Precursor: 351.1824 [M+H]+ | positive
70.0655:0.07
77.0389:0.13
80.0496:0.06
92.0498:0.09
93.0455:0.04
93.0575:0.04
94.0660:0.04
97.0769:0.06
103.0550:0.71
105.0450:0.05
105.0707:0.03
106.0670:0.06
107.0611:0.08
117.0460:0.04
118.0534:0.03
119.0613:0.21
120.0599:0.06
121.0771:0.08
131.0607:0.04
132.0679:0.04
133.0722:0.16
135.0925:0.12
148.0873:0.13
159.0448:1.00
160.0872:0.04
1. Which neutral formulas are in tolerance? C14H27ClF4N2O (+0.9 ppm), C9H25ClF2N8O2 (-1.7 ppm), C18H27N2O3P (-2.3 ppm), C20H22N4O2 (+2.4 ppm), C18H32Cl2O2 (-8.0 ppm); 45 CHNOPSFCl formulas within 10 ppm
2. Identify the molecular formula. C20H22N4O2
3. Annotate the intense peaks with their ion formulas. 159.0448 C10H7O2+; 119.0613 C7H7N2+; 103.0550 C8H7+
4. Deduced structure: Cc1cccc2cc(C(=O)Nc3ccc(N4CCN(C)CC4)cn3)oc12
5. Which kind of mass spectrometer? Bruker timsTOF Pro 2
6. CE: 60 eV
7. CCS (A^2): 202.1
